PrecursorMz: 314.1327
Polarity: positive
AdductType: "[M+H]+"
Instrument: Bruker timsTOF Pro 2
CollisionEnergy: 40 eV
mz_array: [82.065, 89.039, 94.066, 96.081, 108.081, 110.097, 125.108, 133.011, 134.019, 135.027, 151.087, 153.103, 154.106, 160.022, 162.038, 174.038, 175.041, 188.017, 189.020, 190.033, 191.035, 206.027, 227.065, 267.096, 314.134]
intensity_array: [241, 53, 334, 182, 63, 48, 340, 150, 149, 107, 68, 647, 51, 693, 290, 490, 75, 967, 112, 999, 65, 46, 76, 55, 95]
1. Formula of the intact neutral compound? C17H19N3OS
2. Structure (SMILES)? CN1CC2CN(C(=O)c3nc(-c4ccccc4)cs3)CC2C1
